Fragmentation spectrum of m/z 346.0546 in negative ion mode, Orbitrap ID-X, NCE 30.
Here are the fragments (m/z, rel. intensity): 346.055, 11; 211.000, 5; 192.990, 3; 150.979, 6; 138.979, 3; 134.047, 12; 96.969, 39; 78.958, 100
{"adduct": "[M-H]-", "neutral_mass": "347.0631", "precursor_ion": "C10H13N5O7P-", "fragments": "96.969 H2O4P-, 78.958 O3P-", "diagnostic_ions": "96.969 = dihydrogen phosphate, 78.958 = metaphosphate", "formula": "C10H14N5O7P", "rdbe": "7", "class": "Purine nucleotides / Purine ribonucleotides", "np_class": "Carbohydrates > Nucleosides", "groups": "alcohol, aniline nitrogen, phosphate, imidazole, pyrimidine", "smiles": "Nc1ncnc2c1ncn2C1OC(COP(=O)(O)O)C(O)C1O", "name": "5'-adenylic acid", "reported_from": "Homo sapiens, Caenorhabditis elegans, Phaseolus vulgaris, Arabidopsis thaliana"}
